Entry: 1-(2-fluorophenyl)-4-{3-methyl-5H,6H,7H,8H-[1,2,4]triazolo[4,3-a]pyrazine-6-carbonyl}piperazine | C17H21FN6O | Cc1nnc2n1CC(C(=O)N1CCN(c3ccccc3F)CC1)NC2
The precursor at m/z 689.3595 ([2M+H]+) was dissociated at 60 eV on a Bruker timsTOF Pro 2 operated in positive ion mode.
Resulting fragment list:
[111.0672, 0.043]; [137.0832, 0.483]; [137.0922, 0.078]; [139.0979, 0.123]; [150.0703, 0.039]; [181.1215, 0.045]; [345.1832, 1.000]
